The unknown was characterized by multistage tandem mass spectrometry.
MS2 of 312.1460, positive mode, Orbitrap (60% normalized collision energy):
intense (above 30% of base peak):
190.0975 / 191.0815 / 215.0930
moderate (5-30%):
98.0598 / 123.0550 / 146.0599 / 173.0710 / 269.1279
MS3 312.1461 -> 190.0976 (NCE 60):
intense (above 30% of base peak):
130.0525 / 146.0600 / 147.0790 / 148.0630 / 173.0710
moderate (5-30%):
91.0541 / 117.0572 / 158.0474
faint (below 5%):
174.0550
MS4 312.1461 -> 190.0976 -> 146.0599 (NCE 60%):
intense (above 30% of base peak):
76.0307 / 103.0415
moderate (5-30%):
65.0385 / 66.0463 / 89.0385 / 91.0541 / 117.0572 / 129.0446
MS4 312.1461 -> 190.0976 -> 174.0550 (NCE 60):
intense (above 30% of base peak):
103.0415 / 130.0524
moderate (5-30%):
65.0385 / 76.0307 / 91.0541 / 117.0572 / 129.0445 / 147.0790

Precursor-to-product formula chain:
C16H18N5O2+ -(C6H6N2O)-> C10H12N3O+ -(CH4N2)-> C9H8NO+
{"adduct": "[M+H]+", "formula": "C16H17N5O2", "class": "Diazanaphthalenes / Benzodiazines", "smiles": "COc1ccc2c(C)nc(Nc3nc(=O)c(C)c(C)[nH]3)nc2c1"}
